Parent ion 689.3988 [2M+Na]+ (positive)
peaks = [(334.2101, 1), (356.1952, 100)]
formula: C18H27N3O3
fragments: 356.1952 C18H27N3NaO3+
instrument: Bruker timsTOF Pro 2
collision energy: 20 eV
ccs: 264.1
